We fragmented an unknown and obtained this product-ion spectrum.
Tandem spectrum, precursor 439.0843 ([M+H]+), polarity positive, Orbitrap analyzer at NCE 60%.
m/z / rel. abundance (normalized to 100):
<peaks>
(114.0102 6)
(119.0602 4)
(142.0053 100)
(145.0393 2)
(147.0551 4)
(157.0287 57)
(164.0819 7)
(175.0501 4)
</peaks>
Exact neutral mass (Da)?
438.0765
Best-matching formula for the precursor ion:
C18H20ClN4O5S+
Which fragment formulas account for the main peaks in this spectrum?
175.0501 C9H7N2O2+; 147.0551 C8H7N2O+; 142.0053 C6H5ClNO+; 119.0602 C7H7N2+; 114.0102 C5H5ClN+
Give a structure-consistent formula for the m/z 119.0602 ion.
C7H7N2+
Identify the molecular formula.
C18H19ClN4O5S
What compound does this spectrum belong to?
5-{4-[(5-CHLORO-2-METHOXYPHENYL)SULFAMOYL]-5-METHYLFURAN-2-YL}-N,N-DIMETHYL-1H-PYRAZOLE-4-CARBOXAMIDE
Proposed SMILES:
COc1ccc(Cl)cc1NS(=O)(=O)c1cc(-c2[nH]ncc2C(=O)N(C)C)oc1C
